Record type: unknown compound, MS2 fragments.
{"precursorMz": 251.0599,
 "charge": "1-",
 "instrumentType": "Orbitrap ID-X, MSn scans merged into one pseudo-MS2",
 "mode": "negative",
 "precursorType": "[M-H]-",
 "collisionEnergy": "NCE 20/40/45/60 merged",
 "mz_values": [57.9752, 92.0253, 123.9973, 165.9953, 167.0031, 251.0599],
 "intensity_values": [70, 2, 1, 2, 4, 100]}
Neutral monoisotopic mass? 252.0681. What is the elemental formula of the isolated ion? C10H11N4O2S-. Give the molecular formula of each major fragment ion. 167.0031 C5H3N4OS-. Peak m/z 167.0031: C5H3N4OS-. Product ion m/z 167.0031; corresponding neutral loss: C5H8O. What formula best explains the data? C10H12N4O2S. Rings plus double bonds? 7. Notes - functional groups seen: imidazole; pyrimidine. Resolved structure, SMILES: O=c1[nH]c(=S)n(CC2CCCO2)c2nc[nH]c12.
